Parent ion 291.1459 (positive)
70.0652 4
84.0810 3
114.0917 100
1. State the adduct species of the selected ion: [M+H]+
2. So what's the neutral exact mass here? 290.1379
3. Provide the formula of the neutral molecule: C14H18N4O3
4. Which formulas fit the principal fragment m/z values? 114.0917 C6H12NO+, 70.0652 C4H8N+
5. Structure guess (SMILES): CC(C(=O)Nc1ccc2[nH]c(=O)[nH]c2c1)N1CCOCC1
6. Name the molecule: 2-(morpholin-4-yl)-N-(2-oxo-2,3-dihydro-1H-1,3-benzodiazol-5-yl)propanamide
7. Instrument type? Bruker timsTOF Pro 2
8. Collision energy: 40 eV
9. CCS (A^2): 174.8
